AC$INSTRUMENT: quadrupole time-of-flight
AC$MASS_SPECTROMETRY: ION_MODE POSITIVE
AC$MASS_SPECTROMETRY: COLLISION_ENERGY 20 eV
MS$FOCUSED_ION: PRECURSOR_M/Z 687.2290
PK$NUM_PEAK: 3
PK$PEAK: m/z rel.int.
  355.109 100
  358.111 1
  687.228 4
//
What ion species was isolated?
[2M+Na]+
Neutral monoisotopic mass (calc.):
332.1195
Formula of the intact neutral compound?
C17H20N2O3S
What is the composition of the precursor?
C34H40N4NaO6S2+
